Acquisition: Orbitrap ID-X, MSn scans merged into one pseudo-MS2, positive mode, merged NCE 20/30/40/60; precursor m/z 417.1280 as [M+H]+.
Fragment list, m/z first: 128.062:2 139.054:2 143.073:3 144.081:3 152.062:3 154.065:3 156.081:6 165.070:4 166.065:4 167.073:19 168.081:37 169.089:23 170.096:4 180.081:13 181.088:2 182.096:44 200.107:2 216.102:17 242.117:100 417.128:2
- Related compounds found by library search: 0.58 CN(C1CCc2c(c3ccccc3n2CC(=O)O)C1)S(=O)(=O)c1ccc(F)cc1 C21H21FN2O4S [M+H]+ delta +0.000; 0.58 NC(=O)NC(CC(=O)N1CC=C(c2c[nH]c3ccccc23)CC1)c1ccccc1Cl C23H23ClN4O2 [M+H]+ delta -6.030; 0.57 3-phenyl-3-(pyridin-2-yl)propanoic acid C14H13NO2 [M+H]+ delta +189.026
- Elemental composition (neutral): C21H21FN2O4S
- Formula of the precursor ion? C21H22FN2O4S+
- For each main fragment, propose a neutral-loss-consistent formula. 242.117 C15H16NO2+, 216.102 C13H14NO2+, 182.096 C13H12N+, 180.081 C13H10N+, 170.096 C12H12N+, 168.081 C12H10N+, 165.070 C13H9+, 156.081 C11H10N+
- Compound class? Indoles and derivatives / Carbazoles
- Candidate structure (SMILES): O=C(O)CCn1c2c(c3ccccc31)CC(NS(=O)(=O)c1ccc(F)cc1)CC2
- Molecule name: Ramatroban
